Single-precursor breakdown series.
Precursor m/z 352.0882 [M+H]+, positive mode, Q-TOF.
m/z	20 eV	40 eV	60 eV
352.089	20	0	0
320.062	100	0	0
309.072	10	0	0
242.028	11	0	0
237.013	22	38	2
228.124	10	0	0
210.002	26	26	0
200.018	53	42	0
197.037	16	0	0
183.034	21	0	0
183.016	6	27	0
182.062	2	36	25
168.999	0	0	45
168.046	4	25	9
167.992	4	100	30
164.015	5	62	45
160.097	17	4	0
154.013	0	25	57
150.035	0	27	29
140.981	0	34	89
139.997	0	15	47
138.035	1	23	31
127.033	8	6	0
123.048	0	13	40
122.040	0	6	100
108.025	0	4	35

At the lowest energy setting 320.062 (C13H11FN5O2S+) is the base peak; at the highest, 122.040 (C7H5FN+) is.
{"fragments": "320.062 C13H11FN5O2S+; 242.028 C10H9FNO3S+; 210.002 C9H5FNO2S+; 200.018 C8H7FNO2S+; 183.034 C6H7N4OS+; 182.062 C9H9FNO2+; 168.046 C8H7FNO2+; 164.015 C8H3FNO2+", "formula": "C14H14FN5O3S", "smiles": "COC(=O)c1cc(NC(=O)CSc2nnnn2C2CC2)ccc1F"}
